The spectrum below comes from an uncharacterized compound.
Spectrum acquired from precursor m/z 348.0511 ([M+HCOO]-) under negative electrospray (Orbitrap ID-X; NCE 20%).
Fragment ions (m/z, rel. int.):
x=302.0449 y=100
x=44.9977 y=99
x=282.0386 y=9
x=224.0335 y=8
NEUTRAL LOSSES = CH2O2 (formic acid from the adduct) to 302.0449
FORMULA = C10H11ClFN5O3
SMILES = Nc1nc(Cl)nc2c1ncn2C1OC(CO)C(O)C1F
NAME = Clofarabine
